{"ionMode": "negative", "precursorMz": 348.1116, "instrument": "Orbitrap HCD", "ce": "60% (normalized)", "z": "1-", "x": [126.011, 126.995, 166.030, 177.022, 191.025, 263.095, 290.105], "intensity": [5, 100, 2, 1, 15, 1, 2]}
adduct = [M-H]-
candidate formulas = C11H21F2NO9 (+1.3 ppm), C17H20ClN3O3 (-1.3 ppm), C16H12FN9 (-3.1 ppm), C14H20FNO8 (+4.5 ppm); 36 CHNOPSFCl formulas within 5 ppm
formula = C17H20ClN3O3
precursor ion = C17H19ClN3O3-
groups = amide; benzene ring; pyrazole; aryl chloride
smiles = O=C(COc1ccc(Cl)cc1)Nc1cnn(CC2CCOCC2)c1
